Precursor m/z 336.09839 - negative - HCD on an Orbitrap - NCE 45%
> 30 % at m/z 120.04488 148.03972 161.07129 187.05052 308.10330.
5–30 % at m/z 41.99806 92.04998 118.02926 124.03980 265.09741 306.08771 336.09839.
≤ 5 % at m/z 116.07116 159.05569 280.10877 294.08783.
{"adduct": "[M-H]-", "neutral_mass": "337.1063", "precursor_ion": "C18H14N3O4-", "fragments": "308.10330 C17H14N3O3-; 306.08771 C17H12N3O3-; 187.05052 C10H7N2O2-; 161.07129 C9H9N2O-; 148.03972 C8H6NO2-; 120.04488 C7H6NO-; 118.02926 C7H4NO-; 92.04998 C6H6N-", "neutral_losses": "CO (carbon monoxide) to 308.10330, CH2O (formaldehyde) to 306.08771", "diagnostic_ions": "41.99806 = cyanate", "formula": "C18H15N3O4", "rdbe": "13", "groups": "amide; lactam; benzene ring", "smiles": "O=C1CCc2cc(NC(=O)c3ccc4c(c3)OCC(=O)N4)ccc2N1"}
